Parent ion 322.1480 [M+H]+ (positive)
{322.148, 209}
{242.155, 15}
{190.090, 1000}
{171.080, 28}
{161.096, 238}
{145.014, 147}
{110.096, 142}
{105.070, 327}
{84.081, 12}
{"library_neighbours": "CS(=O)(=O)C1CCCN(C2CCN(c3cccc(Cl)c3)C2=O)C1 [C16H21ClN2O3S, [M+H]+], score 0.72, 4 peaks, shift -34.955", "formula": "C17H23NO3S", "fragments": "190.090 C8H16NO2S+, 110.096 C7H12N+, 105.070 C8H9+", "instrument": "Orbitrap ID-X", "collision_energy": "30% (normalized)"}
